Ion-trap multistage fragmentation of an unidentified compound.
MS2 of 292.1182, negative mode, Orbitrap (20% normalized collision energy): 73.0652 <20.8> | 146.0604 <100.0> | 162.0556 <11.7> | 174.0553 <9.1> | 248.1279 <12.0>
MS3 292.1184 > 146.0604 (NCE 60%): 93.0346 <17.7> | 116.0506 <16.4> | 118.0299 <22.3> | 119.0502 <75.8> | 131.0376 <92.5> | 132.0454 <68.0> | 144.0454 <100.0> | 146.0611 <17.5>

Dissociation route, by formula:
C15H18NO5- -(C6H10O4)-> C9H8NO-
{"adduct": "[M-H]-", "formula": "C15H19NO5", "smiles": "CC(C)(C)OC(=O)N1CCc2cc(O)ccc2C1C(=O)O"}
